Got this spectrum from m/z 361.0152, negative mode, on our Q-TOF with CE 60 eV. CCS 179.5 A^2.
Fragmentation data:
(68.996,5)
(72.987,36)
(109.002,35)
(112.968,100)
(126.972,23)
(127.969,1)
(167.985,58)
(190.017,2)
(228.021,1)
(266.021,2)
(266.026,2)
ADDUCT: [M-H]-
FORMULA: C13H10ClF3N4OS
GROUPS: urea, benzene ring, trifluoromethyl, aryl chloride
SMILES: O=C(Nc1nnc(C(F)(F)F)s1)NC1CCc2cc(Cl)ccc21
NAME: 1-(5-chloro-2,3-dihydro-1H-inden-1-yl)-3-[5-(trifluoromethyl)-1,3,4-thiadiazol-2-yl]urea
